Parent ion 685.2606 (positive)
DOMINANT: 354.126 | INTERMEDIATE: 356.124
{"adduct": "[2M+Na]+", "formula": "C17H21N3O2S", "instrument": "Bruker timsTOF Pro 2", "collision_energy": "20 eV", "ccs": "252.4"}
